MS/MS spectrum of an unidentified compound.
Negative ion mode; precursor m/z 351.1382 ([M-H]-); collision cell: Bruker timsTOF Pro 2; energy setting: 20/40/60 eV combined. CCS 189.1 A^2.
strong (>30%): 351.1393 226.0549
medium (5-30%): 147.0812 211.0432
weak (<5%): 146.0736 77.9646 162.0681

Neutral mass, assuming [M-H]-: 351.1382 + 1.0073 = 352.1455 Da.
Of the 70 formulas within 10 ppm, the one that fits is C17H24N2O4S (-0.6 ppm, RDBE 7).
Fragment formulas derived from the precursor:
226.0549 C10H12NO3S-, loss of C7H11NO
211.0432 C10H11O3S-, loss of C7H12N2O
147.0812 C10H11O-, loss of C7H12N2O3S
146.0736 C10H10O-, loss of C7H13N2O3S
Structural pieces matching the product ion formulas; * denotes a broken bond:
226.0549 *NS(=O)(=O)c1ccc2c(c1)CC(C)(C)O2
211.0432 *S(=O)(=O)c1ccc2c(c1)CC(C)(C)O2
147.0812 *c1ccc2c(c1)CC(C)(C)O2
146.0736 *c1ccc2c(c1)CC(C)(C)O2
Output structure CC1(C)Cc2cc(S(=O)(=O)NC3CCC(=O)NC3(C)C)ccc2O1, formula C17H24N2O4S.
A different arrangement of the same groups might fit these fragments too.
